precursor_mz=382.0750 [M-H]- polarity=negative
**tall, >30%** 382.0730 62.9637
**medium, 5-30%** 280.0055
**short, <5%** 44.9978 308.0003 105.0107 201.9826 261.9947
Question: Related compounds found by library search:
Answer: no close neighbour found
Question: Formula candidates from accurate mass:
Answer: C15H24Cl2NO4P (+0.7 ppm), C16H13F4N5S (-1.3 ppm), C10H22ClNO12 (-2.0 ppm), C17H19Cl2F4N (-2.1 ppm); 79 CHNOPSFCl formulas within 5 ppm
Question: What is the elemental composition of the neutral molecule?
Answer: C15H24Cl2NO4P
Question: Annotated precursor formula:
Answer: C15H23Cl2NO4P-
Question: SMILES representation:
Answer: CCOC(OCC)P(=O)(O)CCCNCc1ccc(Cl)c(Cl)c1
Question: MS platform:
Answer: Orbitrap ID-X
Question: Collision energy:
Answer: merged NCE 20/45/60
